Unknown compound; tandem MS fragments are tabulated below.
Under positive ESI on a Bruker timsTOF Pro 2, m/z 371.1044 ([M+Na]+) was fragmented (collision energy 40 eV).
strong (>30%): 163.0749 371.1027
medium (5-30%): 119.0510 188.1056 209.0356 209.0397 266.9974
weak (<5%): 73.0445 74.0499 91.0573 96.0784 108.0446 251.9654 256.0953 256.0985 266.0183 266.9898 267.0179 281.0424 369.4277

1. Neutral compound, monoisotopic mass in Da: 348.1144
2. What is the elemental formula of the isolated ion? C17H20N2NaO4S+
3. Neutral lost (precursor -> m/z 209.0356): C10H10O2
4. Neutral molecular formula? C17H20N2O4S
5. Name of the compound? N-[1-(2,3-dihydro-1,4-benzodioxin-6-yl)ethyl]-3-(4-methyl-2-oxo-2,3-dihydro-1,3-thiazol-3-yl)propanamide
6. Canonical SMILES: Cc1csc(=O)n1CCC(=O)NC(C)c1ccc2c(c1)OCCO2
